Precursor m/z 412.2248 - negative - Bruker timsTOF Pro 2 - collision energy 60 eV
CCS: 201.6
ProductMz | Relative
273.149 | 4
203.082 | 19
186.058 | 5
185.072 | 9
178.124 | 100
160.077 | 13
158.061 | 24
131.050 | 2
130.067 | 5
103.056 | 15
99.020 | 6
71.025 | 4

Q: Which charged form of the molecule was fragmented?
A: [M-H]-
Q: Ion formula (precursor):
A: C23H30N3O4-
Q: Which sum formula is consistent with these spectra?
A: C23H31N3O4
Q: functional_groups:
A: amide, alcohol, benzene ring
Q: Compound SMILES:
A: NC(=O)C(CO)NC(=O)C(Cc1ccccc1)NC(=O)C12CC3CC(CC(C3)C1)C2
